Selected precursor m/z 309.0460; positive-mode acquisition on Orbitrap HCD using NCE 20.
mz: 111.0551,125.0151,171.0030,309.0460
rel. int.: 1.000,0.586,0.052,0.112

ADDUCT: [M+H]+
FORMULA: C14H13ClN2O2S
PRECURSOR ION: C14H14ClN2O2S+
NAME: 2-[(2-chlorobenzyl)sulfanyl]-N'-(2-furylmethylene)acetohydrazide
SMILES: O=C(CSCc1ccccc1Cl)NN=Cc1ccco1
